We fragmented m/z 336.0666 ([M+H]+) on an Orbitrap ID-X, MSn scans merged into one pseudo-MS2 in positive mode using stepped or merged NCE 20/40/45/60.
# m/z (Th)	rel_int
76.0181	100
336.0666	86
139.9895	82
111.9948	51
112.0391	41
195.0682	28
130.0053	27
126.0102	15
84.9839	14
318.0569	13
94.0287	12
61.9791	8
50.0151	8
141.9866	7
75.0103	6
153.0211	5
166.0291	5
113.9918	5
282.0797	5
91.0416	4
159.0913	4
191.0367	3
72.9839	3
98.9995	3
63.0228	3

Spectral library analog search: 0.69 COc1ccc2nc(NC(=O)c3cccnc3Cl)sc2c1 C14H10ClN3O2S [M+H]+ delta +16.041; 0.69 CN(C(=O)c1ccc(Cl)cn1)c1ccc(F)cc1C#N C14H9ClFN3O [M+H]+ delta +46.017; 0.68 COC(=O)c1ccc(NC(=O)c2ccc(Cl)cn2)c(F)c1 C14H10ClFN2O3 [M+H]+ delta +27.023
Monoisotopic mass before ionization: 335.0592
Identify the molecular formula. C16H15Cl2N3O
Give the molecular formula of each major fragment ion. 318.0569 C16H14Cl2N3+; 195.0682 C10H12ClN2+; 153.0211 C7H6ClN2+; 139.9895 C6H3ClNO+; 126.0102 C6H5ClN+; 111.9948 C5H3ClN+; 76.0181 C5H2N+; 75.0103 C5HN+
What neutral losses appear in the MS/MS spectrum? H2O (water) to 318.0569
Rings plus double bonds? 10
Putative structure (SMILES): O=C(Nc1cccc(Cl)c1N1CCCC1)c1cccnc1Cl
Best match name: 2-chloro-N-[3-chloro-2-(1-pyrrolidinyl)phenyl]nicotinamide
